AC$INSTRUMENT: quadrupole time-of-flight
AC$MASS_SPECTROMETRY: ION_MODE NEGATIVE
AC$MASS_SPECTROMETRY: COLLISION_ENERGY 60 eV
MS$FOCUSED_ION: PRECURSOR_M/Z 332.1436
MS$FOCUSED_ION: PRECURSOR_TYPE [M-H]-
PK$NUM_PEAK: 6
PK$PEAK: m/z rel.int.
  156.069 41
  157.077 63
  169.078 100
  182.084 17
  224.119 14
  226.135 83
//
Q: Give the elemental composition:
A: C17H23N3O2S
Q: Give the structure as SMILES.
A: O=S(=O)(CCC)N1CCCC(c2nc(-c3ccccc3)c[nH]2)C1
